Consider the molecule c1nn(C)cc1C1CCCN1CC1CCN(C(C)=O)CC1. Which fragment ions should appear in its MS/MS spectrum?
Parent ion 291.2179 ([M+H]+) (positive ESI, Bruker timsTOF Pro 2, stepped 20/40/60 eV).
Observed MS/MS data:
ProductMz | Int. [%] | assignment
291.2191 | 100 | C16H27N4O+
135.0921 | 56 | C8H11N2+
98.0970 | 43 | C6H12N+
95.0615 | 21 | C5H7N2+
96.0814 | 11 | C6H10N+
94.0657 | 10 | C6H8N+
140.1075 | 9 | C8H14NO+
137.1079 | 6 | C8H13N2+
133.0765 | 6 | C8H9N2+
93.0579 | 5 | C6H7N+
108.0815 | 5 | C7H10N+
209.1654 | 5 | C12H21N2O+
120.0686 | 4 | C7H8N2+
119.0611 | 3 | C7H7N2+
77.0394 | 3 | C6H5+
80.0504 | 2 | C5H6N+
138.0922 | 2 | C8H12NO+
